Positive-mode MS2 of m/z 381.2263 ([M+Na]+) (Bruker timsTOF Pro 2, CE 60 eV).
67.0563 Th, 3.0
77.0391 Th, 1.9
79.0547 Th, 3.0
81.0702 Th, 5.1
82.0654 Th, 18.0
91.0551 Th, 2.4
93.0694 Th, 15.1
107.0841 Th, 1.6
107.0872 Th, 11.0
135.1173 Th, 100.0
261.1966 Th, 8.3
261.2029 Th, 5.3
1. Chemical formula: C20H30N4O2
2. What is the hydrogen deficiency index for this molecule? 8
3. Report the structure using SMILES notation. CCc1nc(C2CCCN2CC(=O)NC2C3CC4CC(C3)CC2C4)no1
